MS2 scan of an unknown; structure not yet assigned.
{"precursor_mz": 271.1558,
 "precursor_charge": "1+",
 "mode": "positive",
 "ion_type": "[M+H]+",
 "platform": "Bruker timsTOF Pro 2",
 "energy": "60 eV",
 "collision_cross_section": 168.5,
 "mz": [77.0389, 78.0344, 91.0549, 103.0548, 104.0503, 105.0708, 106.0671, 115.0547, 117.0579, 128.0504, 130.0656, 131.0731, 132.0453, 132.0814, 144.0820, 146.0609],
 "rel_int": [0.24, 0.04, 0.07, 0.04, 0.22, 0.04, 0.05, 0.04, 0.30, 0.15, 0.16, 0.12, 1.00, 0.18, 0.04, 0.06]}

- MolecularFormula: C15H18N4O
- Which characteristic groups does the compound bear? amide, benzene ring
- Connectivity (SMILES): CC1Cc2ccccc2N(C(=O)CCn2cncn2)C1
